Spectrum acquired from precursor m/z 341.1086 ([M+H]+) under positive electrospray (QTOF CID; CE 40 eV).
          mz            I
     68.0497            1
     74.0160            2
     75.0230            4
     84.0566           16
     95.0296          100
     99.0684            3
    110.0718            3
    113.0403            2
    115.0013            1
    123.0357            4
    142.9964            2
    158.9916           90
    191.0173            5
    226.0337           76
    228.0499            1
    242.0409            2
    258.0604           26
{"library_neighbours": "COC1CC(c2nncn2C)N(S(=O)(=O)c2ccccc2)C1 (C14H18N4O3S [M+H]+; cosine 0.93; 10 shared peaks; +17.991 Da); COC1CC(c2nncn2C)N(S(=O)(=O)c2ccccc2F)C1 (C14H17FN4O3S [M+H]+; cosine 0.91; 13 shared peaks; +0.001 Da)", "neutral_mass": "340.1005", "candidate_formulas": "C14H17FN4O3S (+2.3 ppm), C12H19F3N4S2 (+2.9 ppm), C11H21ClF4N2OS (+4.1 ppm), C15H26Cl2O2S (-5.1 ppm), C18H19ClF2O2 (-8.4 ppm); 90 CHNOPSFCl formulas within 10 ppm", "formula": "C14H17FN4O3S", "fragments": "258.0604 C11H13FNO3S+; 226.0337 C10H9FNO2S+; 158.9916 C6H4FO2S+; 110.0718 C5H8N3+; 95.0296 C6H4F+; 84.0566 C3H6N3+; 75.0230 C6H3+", "rdbe": "8", "smiles": "O(C)C1CC(c2nncn2C)N(S(=O)(=O)c2cccc(F)c2)C1"}
